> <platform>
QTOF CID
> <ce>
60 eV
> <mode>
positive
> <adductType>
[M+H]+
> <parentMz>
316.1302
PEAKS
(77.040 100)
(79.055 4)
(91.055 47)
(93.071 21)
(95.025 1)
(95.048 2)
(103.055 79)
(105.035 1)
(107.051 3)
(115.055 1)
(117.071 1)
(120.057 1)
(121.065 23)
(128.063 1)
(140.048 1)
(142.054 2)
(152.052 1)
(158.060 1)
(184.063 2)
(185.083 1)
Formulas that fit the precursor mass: C10H23Cl2N5O2 (+0.1 ppm), C9H14F5N7 (-0.5 ppm), C16H23ClFNS (+1.7 ppm), C16H17N3O4 (+3.2 ppm), C8H22ClN7O2S (-4.8 ppm); 44 CHNOPSFCl formulas within 10 ppm
Elemental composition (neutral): C16H17N3O4
What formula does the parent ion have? C16H18N3O4+
Interpreted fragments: 103.055 C8H7+, 91.055 C7H7+, 77.040 C6H5+
Which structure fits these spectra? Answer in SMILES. CCOc1cccc(CCNC(=O)c2cnc(C(=O)O)cn2)c1
